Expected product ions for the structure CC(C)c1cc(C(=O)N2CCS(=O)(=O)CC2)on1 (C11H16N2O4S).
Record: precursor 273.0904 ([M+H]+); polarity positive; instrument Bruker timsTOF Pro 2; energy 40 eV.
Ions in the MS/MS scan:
# +++ 30-100%
68.0133; 70.0287; 138.0547
# ++ 5-30%
110.0603; 133.9906; 136.0429; 162.0225
